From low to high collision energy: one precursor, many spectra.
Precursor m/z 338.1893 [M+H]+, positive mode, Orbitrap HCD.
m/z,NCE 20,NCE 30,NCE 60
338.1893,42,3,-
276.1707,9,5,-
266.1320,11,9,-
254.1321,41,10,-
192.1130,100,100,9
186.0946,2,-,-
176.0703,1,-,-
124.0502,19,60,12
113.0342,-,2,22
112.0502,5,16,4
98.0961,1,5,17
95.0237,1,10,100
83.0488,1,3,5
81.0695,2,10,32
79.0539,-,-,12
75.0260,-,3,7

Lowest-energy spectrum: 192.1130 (C10H14N3O+) on top. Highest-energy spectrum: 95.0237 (C4H3N2O+) on top.
FRAGMENTS: 266.1320 C13H20N3OS+; 254.1321 C12H20N3OS+; 192.1130 C10H14N3O+; 124.0502 C5H6N3O+; 98.0961 C6H12N+; 95.0237 C4H3N2O+; 81.0695 C6H9+; 79.0539 C6H7+
FORMULA: C17H27N3O2S
SMILES: C1C(SCC)CCCCN1C(=O)c1ccn(C2CCOCC2)n1
